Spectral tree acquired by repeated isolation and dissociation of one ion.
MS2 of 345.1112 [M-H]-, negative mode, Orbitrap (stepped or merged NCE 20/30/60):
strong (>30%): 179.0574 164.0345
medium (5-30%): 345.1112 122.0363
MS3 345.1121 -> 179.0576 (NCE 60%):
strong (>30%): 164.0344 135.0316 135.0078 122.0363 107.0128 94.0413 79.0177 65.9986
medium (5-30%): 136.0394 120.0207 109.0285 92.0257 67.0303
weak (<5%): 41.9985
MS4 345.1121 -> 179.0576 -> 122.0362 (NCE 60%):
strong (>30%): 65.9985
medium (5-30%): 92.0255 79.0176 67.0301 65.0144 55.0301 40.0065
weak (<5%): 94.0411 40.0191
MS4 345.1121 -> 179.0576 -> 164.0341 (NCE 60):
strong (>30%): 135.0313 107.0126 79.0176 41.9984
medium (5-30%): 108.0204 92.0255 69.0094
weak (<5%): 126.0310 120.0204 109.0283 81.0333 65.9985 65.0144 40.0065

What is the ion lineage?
C15H14FN6O3- -(C8H7FN2O)-> C7H7N4O2- -(C2H3NO)-> C5H4N3O-
C15H14FN6O3- -(C8H7FN2O)-> C7H7N4O2- -(CH3)-> C6H4N4O2-
FORMULA: C15H15FN6O3
SMILES: Cn1c(=O)c2c(ncn2CCC(=O)Nc2ccncc2F)n(C)c1=O
